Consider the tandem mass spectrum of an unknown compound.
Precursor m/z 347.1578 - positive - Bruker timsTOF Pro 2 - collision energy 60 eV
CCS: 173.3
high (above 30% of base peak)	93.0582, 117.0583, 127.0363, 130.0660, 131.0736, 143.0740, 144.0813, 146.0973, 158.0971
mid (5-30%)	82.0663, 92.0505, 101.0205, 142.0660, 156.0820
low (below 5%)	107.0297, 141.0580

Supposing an [M+H]+ ion, M works out to 347.1578 - 1.0073 = 346.1505 Da.
65 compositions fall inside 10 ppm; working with C19H20F2N2O2 (+3.6 ppm; RDBE 10).
With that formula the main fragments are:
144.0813 C10H10N+, loss of C9H11F2NO2
127.0363 C7H5F2+, loss of C12H16N2O2
107.0297 C7H4F+, loss of C12H17FN2O2
82.0663 C5H8N+, loss of C14H13F2NO2
Substructure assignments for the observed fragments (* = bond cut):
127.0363 *Cc1ccc(F)c(F)c1
Structure: O=C(Cc1ccc(F)c(F)c1)N1CCC(O)(Cc2ccccn2)CC1 (C19H20F2N2O2).
